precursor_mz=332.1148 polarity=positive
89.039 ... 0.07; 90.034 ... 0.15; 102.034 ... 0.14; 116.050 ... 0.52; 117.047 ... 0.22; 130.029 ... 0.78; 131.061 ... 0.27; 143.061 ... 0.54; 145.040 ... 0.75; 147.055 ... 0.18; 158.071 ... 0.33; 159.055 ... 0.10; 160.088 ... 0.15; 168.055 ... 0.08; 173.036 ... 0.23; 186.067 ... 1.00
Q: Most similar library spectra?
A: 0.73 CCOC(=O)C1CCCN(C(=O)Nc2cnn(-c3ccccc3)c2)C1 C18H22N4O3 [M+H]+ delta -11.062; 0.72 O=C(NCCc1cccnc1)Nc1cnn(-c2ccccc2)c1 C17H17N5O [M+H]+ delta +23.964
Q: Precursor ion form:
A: [M+H]+
Q: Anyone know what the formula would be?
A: C18H13N5O2
Q: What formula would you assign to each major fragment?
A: 186.067 C10H8N3O+; 145.040 C8H5N2O+; 130.029 C8H4NO+
Q: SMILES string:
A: O=C(Nc1cccc(-c2cn[nH]c2)c1)c1n[nH]c(=O)c2ccccc12
Q: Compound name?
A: 4-oxo-N-[3-(1H-pyrazol-4-yl)phenyl]-3,4-dihydrophthalazine-1-carboxamide
Q: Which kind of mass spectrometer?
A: Bruker timsTOF Pro 2
Q: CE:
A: 40 eV
Q: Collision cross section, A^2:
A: 194.9
